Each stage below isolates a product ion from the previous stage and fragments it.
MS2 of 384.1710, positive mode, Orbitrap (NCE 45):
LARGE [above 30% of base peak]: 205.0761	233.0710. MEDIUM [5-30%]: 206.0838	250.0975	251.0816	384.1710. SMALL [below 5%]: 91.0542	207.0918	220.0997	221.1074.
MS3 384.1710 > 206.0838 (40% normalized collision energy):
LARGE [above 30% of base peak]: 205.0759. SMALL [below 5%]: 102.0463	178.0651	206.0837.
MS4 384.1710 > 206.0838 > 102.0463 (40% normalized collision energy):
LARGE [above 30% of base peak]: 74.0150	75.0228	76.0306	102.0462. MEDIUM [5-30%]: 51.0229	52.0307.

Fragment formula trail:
C24H22N3O2+ -(C10H12NO2)-> C14H10N2+ -(C6H4N2)-> C8H6+
Which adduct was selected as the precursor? [M+H]+
Molecular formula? C24H21N3O2
Inferred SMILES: O=C(NC(CO)Cc1ccccc1)c1cc(-c2ccccn2)nc2ccccc12
